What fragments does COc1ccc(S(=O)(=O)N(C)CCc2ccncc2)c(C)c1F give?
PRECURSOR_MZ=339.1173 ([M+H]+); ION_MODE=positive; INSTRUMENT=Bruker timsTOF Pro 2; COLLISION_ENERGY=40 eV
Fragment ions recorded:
91.055   3 / 106.066   7 / 109.046   9 / 124.033   3 / 139.056   100 / 155.051   31 / 167.062   16 / 203.018   47
